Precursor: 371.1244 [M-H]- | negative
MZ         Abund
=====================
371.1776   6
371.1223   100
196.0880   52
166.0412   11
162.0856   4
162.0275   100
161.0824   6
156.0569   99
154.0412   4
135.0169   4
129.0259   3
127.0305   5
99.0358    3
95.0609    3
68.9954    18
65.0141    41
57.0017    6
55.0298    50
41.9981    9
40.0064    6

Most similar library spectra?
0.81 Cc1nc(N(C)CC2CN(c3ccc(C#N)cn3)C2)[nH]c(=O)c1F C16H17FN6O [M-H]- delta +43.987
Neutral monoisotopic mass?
372.1322
Formulas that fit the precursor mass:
C28H17F (+0.7 ppm), C15H16F4N6O (-1.3 ppm), C20H16N6O2 (-4.8 ppm); 51 CHNOPSFCl formulas within 5 ppm
Give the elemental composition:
C15H16F4N6O
Exercise: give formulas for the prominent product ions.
162.0275 C5H3F3N3-; 68.9954 CF3-; 41.9981 CNO-
Groups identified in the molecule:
pyrimidine, trifluoromethyl, aryl fluoride
What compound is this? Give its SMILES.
CN(CC1CN(c2cc(C(F)(F)F)ncn2)C1)c1nc(C)c(F)c(=O)[nH]1
Which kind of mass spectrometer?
Orbitrap ID-X, MSn scans merged into one pseudo-MS2
Energy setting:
stepped or merged NCE 20/40/45/60
